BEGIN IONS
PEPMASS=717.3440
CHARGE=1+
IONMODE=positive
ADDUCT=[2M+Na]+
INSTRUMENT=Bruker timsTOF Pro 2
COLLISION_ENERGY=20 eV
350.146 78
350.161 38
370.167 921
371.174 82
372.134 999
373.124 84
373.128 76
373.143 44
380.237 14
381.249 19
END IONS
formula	C17H25N5OS
